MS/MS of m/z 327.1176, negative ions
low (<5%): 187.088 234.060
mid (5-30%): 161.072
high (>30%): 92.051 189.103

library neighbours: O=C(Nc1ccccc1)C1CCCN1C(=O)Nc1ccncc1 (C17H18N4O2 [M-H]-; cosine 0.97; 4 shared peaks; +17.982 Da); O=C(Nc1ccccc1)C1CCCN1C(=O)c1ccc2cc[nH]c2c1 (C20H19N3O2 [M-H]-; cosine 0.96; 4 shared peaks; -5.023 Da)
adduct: [M-H]-
neutral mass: 328.1245
candidate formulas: C18H17F5 (-0.5 ppm), C18H20N2O2S (+1.0 ppm), C10H24N4O4S2 (+3.0 ppm); 58 CHNOPSFCl formulas within 10 ppm
formula: C18H20N2O2S
smiles: O=C(Nc1ccccc1)C1CCCN1C(=O)CCc1cccs1
instrument: Bruker timsTOF Pro 2
collision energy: 40 eV
ccs: 179.7
